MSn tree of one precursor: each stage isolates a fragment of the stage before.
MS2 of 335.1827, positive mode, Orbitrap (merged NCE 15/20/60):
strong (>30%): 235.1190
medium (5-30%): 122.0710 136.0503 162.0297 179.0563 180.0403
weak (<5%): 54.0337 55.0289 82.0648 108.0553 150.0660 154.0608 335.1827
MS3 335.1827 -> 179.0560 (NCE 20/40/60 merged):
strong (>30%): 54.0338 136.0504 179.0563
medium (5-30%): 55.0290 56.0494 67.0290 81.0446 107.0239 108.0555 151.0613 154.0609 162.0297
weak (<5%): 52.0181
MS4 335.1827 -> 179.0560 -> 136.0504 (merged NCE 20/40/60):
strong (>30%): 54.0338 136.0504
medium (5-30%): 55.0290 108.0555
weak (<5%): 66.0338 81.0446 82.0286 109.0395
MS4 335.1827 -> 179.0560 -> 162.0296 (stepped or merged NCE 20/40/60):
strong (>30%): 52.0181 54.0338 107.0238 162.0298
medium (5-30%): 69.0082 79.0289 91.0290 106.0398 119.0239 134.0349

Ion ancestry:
C15H23N6O3+ -(C8H16N2O)-> C7H7N4O2+ -(CHNO)-> C6H6N3O+
C15H23N6O3+ -(C8H16N2O)-> C7H7N4O2+ -(H3N)-> C7H4N3O2+
What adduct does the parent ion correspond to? [M+H]+. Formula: C15H22N6O3. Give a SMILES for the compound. C(c1nc2c(c(=O)[nH]c(=O)n2CCCC)n1C)N1CCNC(=O)C1. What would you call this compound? 3-butyl-7-methyl-8-[(3-oxopiperazin-1-yl)methyl]-2,3,6,7-tetrahydro-1H-purine-2,6-dione.
